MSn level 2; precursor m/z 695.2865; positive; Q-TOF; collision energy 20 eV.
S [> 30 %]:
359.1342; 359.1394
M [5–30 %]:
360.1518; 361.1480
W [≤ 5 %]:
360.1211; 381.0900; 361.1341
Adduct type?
[2M+Na]+
Best-fit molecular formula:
C20H20N2O3
